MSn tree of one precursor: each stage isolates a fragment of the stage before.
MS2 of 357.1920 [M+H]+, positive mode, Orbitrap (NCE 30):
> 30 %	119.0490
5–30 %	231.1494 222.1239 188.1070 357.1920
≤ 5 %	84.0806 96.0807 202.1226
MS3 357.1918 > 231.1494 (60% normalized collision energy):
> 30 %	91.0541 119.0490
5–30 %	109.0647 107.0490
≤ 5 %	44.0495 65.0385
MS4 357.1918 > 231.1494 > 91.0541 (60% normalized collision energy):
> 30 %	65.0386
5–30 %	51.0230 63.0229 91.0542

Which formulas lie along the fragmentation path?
C19H25N4O3+ -(C5H6N2O2)-> C14H19N2O+ -(C7H12N2O)-> C7H7+
1. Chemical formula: C19H24N4O3
2. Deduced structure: Cc1cc(NC(=O)CN2CCC(NC(=O)c3ccccc3C)CC2)no1
